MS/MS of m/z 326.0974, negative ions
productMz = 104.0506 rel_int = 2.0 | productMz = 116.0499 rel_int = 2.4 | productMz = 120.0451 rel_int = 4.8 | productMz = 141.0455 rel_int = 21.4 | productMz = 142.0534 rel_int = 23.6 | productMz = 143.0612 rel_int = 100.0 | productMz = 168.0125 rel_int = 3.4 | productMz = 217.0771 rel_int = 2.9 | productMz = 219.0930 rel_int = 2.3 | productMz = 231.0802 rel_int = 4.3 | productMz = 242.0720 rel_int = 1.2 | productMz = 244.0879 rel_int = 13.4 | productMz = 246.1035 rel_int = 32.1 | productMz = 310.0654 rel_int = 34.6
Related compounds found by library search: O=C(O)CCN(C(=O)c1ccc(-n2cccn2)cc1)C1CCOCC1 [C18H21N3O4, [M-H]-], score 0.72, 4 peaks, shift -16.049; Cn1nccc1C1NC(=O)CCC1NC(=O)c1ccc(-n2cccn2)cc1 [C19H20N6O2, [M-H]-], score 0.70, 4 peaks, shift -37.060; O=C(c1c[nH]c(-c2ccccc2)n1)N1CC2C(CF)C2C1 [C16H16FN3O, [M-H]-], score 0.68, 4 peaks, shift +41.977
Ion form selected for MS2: [M-H]-
Determine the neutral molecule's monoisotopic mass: 327.1041
What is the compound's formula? C17H17N3O2S
Which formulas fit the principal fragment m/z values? 310.0654 C16H12N3O2S-; 168.0125 C7H6NO2S-; 143.0612 C9H7N2-; 142.0534 C9H6N2-; 141.0455 C9H5N2-
Which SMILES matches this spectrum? CN(C)c1cccc(S(=O)(=O)Nc2ccc3ncccc3c2)c1
Which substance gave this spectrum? 3-(dimethylamino)-N-(quinolin-6-yl)benzene-1-sulfonamide
Instrument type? Bruker timsTOF Pro 2
Which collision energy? 60 eV
CCS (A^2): 178.1
